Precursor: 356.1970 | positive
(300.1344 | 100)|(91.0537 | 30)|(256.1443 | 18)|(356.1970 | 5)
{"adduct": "[M+H]+", "neutral_mass": "355.1896", "formula": "C20H25N3O3", "smiles": "C(OC(=O)Nc1cc(C2CCC(=O)C2)nn1C(C)(C)C)c1ccccc1", "instrument": "Orbitrap ID-X", "collision_energy": "NCE 15"}
